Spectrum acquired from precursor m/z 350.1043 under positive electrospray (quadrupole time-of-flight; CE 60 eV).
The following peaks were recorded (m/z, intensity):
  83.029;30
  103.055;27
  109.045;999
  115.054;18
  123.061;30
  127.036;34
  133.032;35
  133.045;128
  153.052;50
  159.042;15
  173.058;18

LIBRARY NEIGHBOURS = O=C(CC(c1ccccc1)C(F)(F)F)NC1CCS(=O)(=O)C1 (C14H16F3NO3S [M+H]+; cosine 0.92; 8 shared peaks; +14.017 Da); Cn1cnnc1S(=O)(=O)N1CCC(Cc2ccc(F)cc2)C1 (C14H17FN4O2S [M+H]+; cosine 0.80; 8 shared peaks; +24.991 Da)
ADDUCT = [M+H]+
NEUTRAL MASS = 349.0959
FORMULA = C15H18F3NO3S
SMILES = CC1(NC(=O)CC(c2ccccc2)C(F)(F)F)CCS(=O)(=O)C1
